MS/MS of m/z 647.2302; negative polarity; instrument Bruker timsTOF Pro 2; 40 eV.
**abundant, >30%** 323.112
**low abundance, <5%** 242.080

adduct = [2M-H]-
neutral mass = 324.1198
formula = C15H15F3N4O
smiles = CN(Cc1nnc[nH]1)C(=O)C1CC1c1cccc(C(F)(F)F)c1
name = N-methyl-N-[(4H-1,2,4-triazol-3-yl)methyl]-2-[3-(trifluoromethyl)phenyl]cyclopropane-1-carboxamide
